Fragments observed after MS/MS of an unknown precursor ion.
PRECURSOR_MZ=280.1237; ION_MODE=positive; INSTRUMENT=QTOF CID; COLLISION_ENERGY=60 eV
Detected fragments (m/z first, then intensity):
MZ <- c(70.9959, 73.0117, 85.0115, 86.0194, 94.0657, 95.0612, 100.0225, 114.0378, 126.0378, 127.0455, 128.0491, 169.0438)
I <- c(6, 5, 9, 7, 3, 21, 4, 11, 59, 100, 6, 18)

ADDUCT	[M+H]+
FORMULA	C12H17N5OS
SMILES	Cc1nc(C)c(CNC(=O)NCc2cnn(C)c2)s1
